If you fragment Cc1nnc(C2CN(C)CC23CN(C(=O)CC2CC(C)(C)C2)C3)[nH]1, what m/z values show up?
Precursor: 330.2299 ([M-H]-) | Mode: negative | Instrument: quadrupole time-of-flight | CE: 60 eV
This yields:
108.057 100 C5H6N3-
120.055 9 C6H6N3-
121.063 27
134.071 57 C7H8N3-
135.079 32 C9H11O-
136.087 49 C7H10N3-
140.108 32 C8H14NO-
146.071 19 C8H8N3-
147.067 27 C7H7N4-
148.088 24 C8H10N3-
150.103 7 C8H12N3-
160.076 8 C10H10NO-
161.083 94 C8H9N4-
175.099 18 C9H11N4-
177.115 82 C9H13N4-
206.141 28 C10H16N5-
